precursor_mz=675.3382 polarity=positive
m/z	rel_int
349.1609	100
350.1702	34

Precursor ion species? [2M+Na]+. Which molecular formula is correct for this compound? C18H22N4O2. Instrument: Bruker timsTOF Pro 2. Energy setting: 20 eV. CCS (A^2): 245.4.
